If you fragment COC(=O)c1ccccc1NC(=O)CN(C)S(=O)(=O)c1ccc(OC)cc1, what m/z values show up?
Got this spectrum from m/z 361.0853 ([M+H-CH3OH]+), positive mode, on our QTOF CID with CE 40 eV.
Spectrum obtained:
77.039 | 17% C6H5+
92.026 | 4% C6H4O+
107.050 | 56% C7H7O+
123.045 | 27% C7H7O2+
135.056 | 12%
171.012 | 100% C7H7O3S+
172.088 | 3%
173.007 | 6%
